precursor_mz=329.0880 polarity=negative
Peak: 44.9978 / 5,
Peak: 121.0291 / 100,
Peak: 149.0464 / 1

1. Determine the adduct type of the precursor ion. [M+HCOO]-
2. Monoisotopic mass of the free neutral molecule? 284.0896
3. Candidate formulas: C8H13N8O2P (-0.4 ppm), C9H12F4N4O2 (+0.6 ppm), C13H16O7 (+0.7 ppm), C12H14F2N4S (-3.3 ppm), C12H11F3N4O (+4.6 ppm); 17 CHNOPSFCl formulas within 5 ppm
4. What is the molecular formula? C13H16O7
5. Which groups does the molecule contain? aldehyde; alcohol; glycoside; benzene ring
6. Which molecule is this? Helicide
7. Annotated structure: O=Cc1ccc(OC2OC(CO)C(O)C(O)C2O)cc1
8. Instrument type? Orbitrap ID-X
9. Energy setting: NCE 60%
